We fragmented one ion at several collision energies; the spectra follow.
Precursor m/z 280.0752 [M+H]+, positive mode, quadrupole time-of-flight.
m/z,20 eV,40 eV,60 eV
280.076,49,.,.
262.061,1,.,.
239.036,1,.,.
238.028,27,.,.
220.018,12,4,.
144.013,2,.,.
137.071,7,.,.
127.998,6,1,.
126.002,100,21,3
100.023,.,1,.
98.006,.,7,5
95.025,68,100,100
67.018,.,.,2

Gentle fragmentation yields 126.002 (C5H4NOS+) as the main ion, while stronger fragmentation makes 95.025 (C4H3N2O+) the main ion.
- What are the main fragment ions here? 238.028 C9H8N3O3S+, 220.018 C9H6N3O2S+, 126.002 C5H4NOS+, 95.025 C4H3N2O+
- Neutral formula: C12H13N3O3S
- Structure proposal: c1cc(C(=O)Nc2cc(C(=O)O)cs2)n(CCC)n1
